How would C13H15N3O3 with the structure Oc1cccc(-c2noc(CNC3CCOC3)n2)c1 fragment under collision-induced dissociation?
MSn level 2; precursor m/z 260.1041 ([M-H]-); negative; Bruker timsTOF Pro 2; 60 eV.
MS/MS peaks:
"m/e","rel. int. (%)","annotation"
"65.015","3","C3HN2-"
"76.018","3",""
"91.019","28","C6H3O-"
"92.014","41",""
"95.031","3",""
"104.037","7",""
"118.030","18",""
"120.044","2",""
"123.058","3","C6H7N2O-"
"132.047","3",""
"133.041","100","C7H5N2O-"
